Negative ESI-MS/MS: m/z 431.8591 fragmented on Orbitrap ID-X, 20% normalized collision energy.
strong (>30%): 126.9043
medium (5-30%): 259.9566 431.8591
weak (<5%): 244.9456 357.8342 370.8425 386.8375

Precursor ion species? [M-H]-. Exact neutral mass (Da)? 432.8672. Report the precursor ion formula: C9H8I2NO3-. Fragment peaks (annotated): 370.8425 C8H5I2O-; 259.9566 C8H7INO-; 126.9043 I-. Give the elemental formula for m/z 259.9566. C8H7INO-. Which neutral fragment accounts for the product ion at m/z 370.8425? CH3NO2. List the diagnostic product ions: 126.9043 = iodide. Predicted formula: C9H9I2NO3. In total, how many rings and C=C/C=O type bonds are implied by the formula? 5. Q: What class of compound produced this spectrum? Organic acids and derivatives > Carboxylic acids and derivatives. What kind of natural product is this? Amino acids and Peptides / Small peptides / Aminoacids. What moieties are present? carboxylic acid, phenol, primary amine, benzene ring. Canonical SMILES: NC(Cc1cc(I)c(O)c(I)c1)C(=O)O. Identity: 3,5-Diiodo-L-tyrosine.
